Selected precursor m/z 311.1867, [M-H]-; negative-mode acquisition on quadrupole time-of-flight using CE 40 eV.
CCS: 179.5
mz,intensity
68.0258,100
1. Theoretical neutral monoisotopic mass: 312.1950
2. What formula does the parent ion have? C18H23N4O-
3. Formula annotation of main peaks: 68.0258 C2H2N3-
4. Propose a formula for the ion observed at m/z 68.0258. C2H2N3-
5. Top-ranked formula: C18H24N4O
6. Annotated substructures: amide; benzene ring
7. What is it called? N-{[1-(2-methylpropyl)cyclopropyl]methyl}-2-[(1H-1,2,4-triazol-1-yl)methyl]benzamide
8. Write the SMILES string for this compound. CC(C)CC1(CNC(=O)c2ccccc2Cn2cncn2)CC1
